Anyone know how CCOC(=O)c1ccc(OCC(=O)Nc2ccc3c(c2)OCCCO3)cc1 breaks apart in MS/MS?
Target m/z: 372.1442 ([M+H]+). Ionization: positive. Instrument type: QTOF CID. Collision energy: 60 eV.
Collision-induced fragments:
msms <- data.frame(moz = c(75.023, 77.039, 80.050, 81.057, 92.050, 94.066, 103.018, 108.045, 109.053, 120.045, 121.029, 135.045, 136.076, 137.047, 148.039, 150.057, 163.076, 178.087, 206.081),
  intensity = c(27, 42, 32, 27, 82, 24, 59, 37, 100, 54, 48, 72, 24, 33, 41, 40, 45, 34, 24),
  annotation = c("C6H3+", "C6H5+", "C5H6N+", "C5H7N+", "C6H6N+", "C6H8N+", "C7H3O+", "C6H6NO+", "C6H7NO+", "C7H6NO+", "C7H5O2+", "C8H7O2+", "C8H10NO+", "C7H7NO2+", "C8H6NO2+", "C8H8NO2+", "C10H11O2+", "C10H12NO2+", "C11H12NO3+"))
CCS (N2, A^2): 201.3
